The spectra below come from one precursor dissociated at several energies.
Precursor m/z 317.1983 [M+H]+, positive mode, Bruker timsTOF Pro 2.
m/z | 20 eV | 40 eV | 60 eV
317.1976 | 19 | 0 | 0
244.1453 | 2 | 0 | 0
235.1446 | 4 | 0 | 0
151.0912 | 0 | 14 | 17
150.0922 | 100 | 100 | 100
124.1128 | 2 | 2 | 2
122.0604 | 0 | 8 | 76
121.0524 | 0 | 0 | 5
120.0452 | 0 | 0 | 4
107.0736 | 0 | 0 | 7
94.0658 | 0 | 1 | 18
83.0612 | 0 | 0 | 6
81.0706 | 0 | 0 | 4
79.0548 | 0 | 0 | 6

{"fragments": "150.0922 C9H12NO+, 122.0604 C7H8NO+, 94.0658 C6H8N+", "formula": "C17H24N4O2", "smiles": "O=C(NC1CCOC1c1ccnn1C)c1cc(C)n(CC)c1C", "name": "1-ethyl-2,5-dimethyl-N-[(2S,3S)-2-(1-methyl-1H-pyrazol-5-yl)oxolan-3-yl]-1H-pyrrole-3-carboxamide"}
